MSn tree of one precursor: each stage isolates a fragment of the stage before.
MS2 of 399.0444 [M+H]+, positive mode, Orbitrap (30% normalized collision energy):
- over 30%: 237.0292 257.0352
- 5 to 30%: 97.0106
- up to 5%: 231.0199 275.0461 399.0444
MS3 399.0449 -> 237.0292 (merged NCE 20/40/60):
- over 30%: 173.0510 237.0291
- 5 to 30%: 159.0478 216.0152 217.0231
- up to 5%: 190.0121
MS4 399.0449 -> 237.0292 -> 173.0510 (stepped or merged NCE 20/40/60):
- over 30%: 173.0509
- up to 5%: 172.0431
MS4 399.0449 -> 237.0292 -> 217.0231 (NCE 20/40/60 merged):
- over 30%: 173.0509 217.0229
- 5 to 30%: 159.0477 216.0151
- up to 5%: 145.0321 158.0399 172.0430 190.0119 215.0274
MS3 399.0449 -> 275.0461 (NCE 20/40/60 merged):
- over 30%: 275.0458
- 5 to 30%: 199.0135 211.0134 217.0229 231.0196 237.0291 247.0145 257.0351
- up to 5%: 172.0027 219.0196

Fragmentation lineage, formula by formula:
C17H14F3N2O2S2+ -(C6H7FO2S)-> C11H7F2N2S+ -(FH)-> C11H6FN2S+
C17H14F3N2O2S2+ -(C6H4OS)-> C11H10F3N2OS+
Give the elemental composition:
C17H13F3N2O2S2
Connectivity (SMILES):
O=C(Cc1cccs1)OC1CN(c2nc3c(C(F)(F)F)cccc3s2)C1
